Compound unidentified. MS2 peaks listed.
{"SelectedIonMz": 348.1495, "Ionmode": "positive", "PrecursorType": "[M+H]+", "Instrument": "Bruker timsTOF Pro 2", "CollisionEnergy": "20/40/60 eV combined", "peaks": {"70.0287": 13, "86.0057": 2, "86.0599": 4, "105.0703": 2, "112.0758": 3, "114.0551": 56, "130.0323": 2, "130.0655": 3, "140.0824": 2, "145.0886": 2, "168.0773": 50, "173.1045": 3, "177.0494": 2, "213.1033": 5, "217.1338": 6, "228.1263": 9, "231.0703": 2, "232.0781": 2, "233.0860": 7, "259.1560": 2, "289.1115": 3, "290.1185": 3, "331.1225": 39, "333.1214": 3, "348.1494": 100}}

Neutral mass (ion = [M+H]+): 348.1495 - 1.0073 = 347.1422 Da.
65 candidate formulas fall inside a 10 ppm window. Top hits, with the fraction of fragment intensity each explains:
C16H21N5O2S +1.8 ppm, 99%
C14H26N3O3PS -3.0 ppm, 92%
C14H23FN3O4P +3.5 ppm, 95%
C13H19F2N5O4 +4.9 ppm, 97%
Looks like C16H21N5O2S is the answer: fragments fit, +1.8 ppm, RDBE 9.
Assign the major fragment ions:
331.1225 C16H19N4O2S+, loss of ammonia (H3N)
289.1115 C14H17N4OS+, loss of C2H5NO
233.0860 C11H13N4S+, loss of C5H9NO2
86.0599 C4H8NO+, loss of C12H14N4OS
70.0287 C3H4NO+, loss of C13H18N4OS
Fragment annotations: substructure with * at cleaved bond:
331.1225 *C(=O)CSc1nnc(N2CCOCC2)n1-c1cccc(CC)c1
289.1115 *Sc1nnc(N2CCOCC2)n1-c1cccc(CC)c1
86.0599 *N1CCOCC1
It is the C16H21N5O2S compound drawn as CCc1cccc(-n2c(SCC(N)=O)nnc2N2CCOCC2)c1.
